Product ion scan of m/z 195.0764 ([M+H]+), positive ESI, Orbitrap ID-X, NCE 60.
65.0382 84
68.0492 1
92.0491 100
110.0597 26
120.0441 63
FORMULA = C9H10N2O3
RDBE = 6
GROUPS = carboxylic acid, amide, aniline nitrogen, benzene ring
SMILES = Nc1ccc(C(=O)NCC(=O)O)cc1
NAME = 4-Aminohippuric acid
